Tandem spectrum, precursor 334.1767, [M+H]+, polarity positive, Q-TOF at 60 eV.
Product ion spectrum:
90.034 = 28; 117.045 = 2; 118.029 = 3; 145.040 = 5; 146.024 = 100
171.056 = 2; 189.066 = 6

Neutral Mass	333.1689
Precursor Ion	C17H24N3O4+
Fragments	189.066 C10H9N2O2+, 145.040 C8H5N2O+
Formula	C17H23N3O4
Rdbe	8
Groups	alcohol, methoxy, benzene ring, pyrrolidine, pyrimidine
Smiles	COCC1CC(OC)CN1c1nc2ccccc2c(=O)n1CCO
